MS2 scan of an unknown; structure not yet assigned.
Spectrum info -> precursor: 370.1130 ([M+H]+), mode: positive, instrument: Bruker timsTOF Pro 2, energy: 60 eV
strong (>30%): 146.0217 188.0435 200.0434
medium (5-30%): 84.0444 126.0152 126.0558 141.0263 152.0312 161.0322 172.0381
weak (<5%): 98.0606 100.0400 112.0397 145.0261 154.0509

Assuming [M+H]+, what neutral mass results? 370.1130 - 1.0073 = 369.1057 Da.
Accurate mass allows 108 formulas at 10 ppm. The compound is C15H14F3N5O3 (+2.3 ppm, 10 rings plus double bonds).
Top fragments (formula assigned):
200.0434 C8H5F3N3+, loss of C7H10N2O3
188.0435 C7H5F3N3+, loss of C8H10N2O3
112.0397 C5H6NO2+, loss of C10H9F3N4O
100.0400 C4H6NO2+, loss of C11H9F3N4O
84.0444 C4H6NO+, loss of C11H9F3N4O2
Substructure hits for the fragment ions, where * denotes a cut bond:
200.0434 *Cc1nnc2ccc(C(F)(F)F)cn12
188.0435 *c1nnc2ccc(C(F)(F)F)cn12
112.0397 *CN1C(=O)CCC1=O
100.0400 *N1C(=O)CCC1=O
What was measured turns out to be O=C(CCN1C(=O)CCC1=O)NCc1nnc2ccc(C(F)(F)F)cn12, i.e. C15H14F3N5O3.
